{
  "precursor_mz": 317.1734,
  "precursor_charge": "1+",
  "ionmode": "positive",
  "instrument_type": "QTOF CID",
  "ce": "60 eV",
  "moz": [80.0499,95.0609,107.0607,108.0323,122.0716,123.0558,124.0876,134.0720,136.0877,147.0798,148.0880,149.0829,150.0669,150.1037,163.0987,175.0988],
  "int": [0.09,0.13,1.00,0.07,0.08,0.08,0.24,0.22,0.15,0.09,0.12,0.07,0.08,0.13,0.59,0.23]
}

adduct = [M+H]+
neutral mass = 316.1648
precursor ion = C15H21N6O2+
formula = C15H20N6O2
rdbe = 9
smiles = CCn1c(=O)c2c(nc(-n3nc(C)cc3C)n2CC)n(C)c1=O
